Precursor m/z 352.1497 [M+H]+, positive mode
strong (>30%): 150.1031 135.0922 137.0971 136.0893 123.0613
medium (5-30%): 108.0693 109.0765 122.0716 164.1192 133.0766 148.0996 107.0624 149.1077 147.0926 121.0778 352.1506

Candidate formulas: C17H22FN3O2S (+2.1 ppm), C16H24ClF2NO3 (+3.3 ppm), C20H21N3OS (+5.4 ppm), C15H30NO2PS2 (-8.9 ppm); 65 CHNOPSFCl formulas within 10 ppm
What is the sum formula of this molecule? C17H22FN3O2S
Assigned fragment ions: 150.1031 C8H12N3+; 135.0922 C8H11N2+; 123.0613 C8H8F+; 122.0716 C6H8N3+; 109.0765 C6H9N2+
Loss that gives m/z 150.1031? C9H11FO2S
How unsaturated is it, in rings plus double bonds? 8
Can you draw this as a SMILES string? Cc1ccc(CS(=O)(=O)N(C)C2CCCc3c2cnn3C)cc1F
Which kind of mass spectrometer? Bruker timsTOF Pro 2
Energy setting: 40 eV
Collision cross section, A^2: 177.9
